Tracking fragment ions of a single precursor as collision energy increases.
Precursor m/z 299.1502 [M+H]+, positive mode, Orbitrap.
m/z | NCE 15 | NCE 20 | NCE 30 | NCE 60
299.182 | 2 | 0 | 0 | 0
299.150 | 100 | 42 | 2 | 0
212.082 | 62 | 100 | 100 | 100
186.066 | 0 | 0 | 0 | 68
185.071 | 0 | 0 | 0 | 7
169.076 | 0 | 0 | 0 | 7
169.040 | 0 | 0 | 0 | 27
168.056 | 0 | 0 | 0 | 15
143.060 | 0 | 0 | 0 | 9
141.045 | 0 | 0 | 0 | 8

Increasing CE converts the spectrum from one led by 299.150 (C16H19N4O2+) to one led by 212.082 (C12H10N3O+).
1. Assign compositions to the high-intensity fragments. 212.082 C12H10N3O+, 186.066 C10H8N3O+, 169.040 C10H5N2O+, 168.056 C10H6N3+
2. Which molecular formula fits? C16H18N4O2
3. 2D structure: O=c1c2[nH]c3ccccc3c2cnn1CCN1CCOCC1
